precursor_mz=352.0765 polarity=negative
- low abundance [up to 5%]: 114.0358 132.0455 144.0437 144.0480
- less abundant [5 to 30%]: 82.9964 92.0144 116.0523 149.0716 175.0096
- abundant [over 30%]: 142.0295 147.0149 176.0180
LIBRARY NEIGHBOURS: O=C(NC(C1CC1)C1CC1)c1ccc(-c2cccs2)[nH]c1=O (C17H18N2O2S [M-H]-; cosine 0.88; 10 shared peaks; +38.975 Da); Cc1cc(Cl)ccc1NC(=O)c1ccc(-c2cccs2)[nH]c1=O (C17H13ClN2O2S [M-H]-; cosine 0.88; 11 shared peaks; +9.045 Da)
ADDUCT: [M-H]-
FORMULA: C18H15N3O3S
FRAGMENTS: 176.0180 C9H6NOS-, 175.0096 C9H5NOS-, 149.0716 C8H9N2O-, 147.0149 C8H5NS-, 142.0295 C9H4NO-
GROUPS: amide; benzene ring; pyridine; thiophene
SMILES: NC(=O)Cc1ccc(NC(=O)c2ccc(-c3cccs3)[nH]c2=O)cc1
INSTRUMENT: Bruker timsTOF Pro 2
COLLISION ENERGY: 60 eV
CCS: 190.2
